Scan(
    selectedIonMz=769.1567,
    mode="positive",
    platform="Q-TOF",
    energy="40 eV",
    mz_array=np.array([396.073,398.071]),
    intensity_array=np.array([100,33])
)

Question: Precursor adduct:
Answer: [2M+Na]+
Question: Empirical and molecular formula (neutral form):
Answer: C18H16ClN3O4
Question: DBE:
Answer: 12
